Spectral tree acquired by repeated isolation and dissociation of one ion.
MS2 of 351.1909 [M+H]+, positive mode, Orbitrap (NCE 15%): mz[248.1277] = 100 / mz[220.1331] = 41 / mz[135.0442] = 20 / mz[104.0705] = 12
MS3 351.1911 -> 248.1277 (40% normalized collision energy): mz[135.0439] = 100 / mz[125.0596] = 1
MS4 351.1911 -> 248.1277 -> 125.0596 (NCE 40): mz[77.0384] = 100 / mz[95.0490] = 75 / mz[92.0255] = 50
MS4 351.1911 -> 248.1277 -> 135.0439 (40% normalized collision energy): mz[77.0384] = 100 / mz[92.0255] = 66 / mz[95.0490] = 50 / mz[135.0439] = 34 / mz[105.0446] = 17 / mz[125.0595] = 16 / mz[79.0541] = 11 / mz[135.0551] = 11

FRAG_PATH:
C18H27N2O5+ -(C4H9NO2)-> C14H18NO3+ -(C7H9NO)-> C7H9O2+
C18H27N2O5+ -(C4H9NO2)-> C14H18NO3+ -(C6H11NO)-> C8H7O2+
Question: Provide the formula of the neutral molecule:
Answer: C18H26N2O5
Question: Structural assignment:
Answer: COC(=O)CCNC(=O)C(CC(C)C)NC(=O)c1ccc(OC)cc1
